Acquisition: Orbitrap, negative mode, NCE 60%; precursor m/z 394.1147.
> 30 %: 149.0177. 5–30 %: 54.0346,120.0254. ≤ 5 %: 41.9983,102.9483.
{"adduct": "[M-H]-", "formula": "C20H18FN5OS", "fragments": "149.0177 C7H5N2S-, 54.0346 C3H4N-", "smiles": "C(Cn1ccc(-c2ccsc2)n1)NC(=O)c1cc(-c2ccc(F)cc2)nn1C"}
